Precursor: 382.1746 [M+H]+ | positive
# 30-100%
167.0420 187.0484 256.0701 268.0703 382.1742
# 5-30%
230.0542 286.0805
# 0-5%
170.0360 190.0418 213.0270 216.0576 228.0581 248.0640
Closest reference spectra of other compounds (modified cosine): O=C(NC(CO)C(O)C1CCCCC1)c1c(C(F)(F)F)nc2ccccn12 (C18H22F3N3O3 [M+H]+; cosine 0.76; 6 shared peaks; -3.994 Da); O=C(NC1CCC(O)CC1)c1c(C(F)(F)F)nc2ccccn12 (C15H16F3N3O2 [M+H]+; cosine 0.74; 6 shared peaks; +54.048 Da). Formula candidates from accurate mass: C19H22F3N3O2 (+2.4 ppm), C22H21F2N3O (+5.4 ppm), C15H28ClF4NO3 (-5.4 ppm); 80 CHNOPSFCl formulas within 10 ppm. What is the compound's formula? C19H22F3N3O2. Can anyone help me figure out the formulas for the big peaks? 286.0805 C12H11F3N3O2+; 268.0703 C12H9F3N3O+; 256.0701 C11H9F3N3O+; 187.0484 C8H6F3N2+; 167.0420 C8H5F2N2+. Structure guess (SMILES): O=C(NC1CCOC2(CCCCC2)C1)c1c(C(F)(F)F)nc2ccccn12. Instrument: Bruker timsTOF Pro 2. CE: 40 eV. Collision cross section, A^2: 191.7.
